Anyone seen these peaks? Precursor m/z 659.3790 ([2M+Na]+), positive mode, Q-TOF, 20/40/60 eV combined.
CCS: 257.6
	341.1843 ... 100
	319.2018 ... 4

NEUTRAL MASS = 318.1943
FORMULA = C18H26N2O3
FRAGMENTS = 341.1843 C18H26N2NaO3+
